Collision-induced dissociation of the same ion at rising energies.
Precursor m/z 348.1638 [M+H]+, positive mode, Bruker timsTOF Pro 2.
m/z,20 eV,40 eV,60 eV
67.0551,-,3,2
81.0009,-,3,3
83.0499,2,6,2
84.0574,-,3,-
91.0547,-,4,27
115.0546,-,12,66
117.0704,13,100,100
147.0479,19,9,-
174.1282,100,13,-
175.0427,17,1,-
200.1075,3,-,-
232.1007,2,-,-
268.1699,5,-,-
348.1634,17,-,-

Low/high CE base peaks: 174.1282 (C12H16N+) / 117.0704 (C9H9+).
1. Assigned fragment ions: 175.0427 C7H11O3S+, 174.1282 C12H16N+, 147.0479 C6H11O2S+, 117.0704 C9H9+, 115.0546 C9H7+, 91.0547 C7H7+
2. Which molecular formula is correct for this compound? C19H25NO3S
3. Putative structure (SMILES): CS(=O)(=O)CC1(CC(=O)N(C2CC2)C2Cc3ccccc3C2)CC1
